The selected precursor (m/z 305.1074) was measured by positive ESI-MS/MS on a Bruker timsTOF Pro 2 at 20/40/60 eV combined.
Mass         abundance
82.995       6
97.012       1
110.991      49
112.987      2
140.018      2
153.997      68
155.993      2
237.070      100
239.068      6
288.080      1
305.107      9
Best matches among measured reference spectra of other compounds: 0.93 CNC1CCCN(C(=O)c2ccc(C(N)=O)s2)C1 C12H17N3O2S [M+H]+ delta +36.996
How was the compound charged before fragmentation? [M+H]+
If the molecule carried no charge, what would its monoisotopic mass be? 304.0994
Formulas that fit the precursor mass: C14H16N4O2S (+2.4 ppm), C11H14F6N2O (-3.0 ppm), C8H21ClN4O4S (+9.6 ppm); 50 CHNOPSFCl formulas within 10 ppm
Give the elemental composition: C14H16N4O2S
Can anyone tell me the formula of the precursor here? C14H17N4O2S+
What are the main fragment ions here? 237.070 C11H13N2O2S+, 153.997 C6H4NO2S+, 110.991 C5H3OS+
Output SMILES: NC(=O)c1ccc(C(=O)N2CCCC2Cn2cccn2)s1
